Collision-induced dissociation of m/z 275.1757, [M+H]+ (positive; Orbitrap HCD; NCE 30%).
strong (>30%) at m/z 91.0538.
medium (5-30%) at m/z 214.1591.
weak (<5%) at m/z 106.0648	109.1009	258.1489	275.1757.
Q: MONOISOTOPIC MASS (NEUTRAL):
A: 274.1681
Q: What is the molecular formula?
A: C16H22N2O2
Q: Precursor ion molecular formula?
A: C16H23N2O2+
Q: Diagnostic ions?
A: 91.0538 = benzyl/tropylium
Q: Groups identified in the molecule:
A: primary amine, carbamate, benzene ring
Q: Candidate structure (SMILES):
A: NC12CCCC(NC(=O)OCc3ccccc3)(CC1)C2
